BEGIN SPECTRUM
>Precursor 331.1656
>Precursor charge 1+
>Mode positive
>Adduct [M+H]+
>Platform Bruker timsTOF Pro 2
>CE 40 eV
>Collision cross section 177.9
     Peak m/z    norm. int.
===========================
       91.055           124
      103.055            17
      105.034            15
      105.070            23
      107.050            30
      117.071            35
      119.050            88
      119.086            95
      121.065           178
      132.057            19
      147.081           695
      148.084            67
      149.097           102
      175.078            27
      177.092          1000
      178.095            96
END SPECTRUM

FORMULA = C18H22N2O4
SMILES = COc1cc2c(cc1CN(CC(N)=O)Cc1ccco1)OC(C)C2
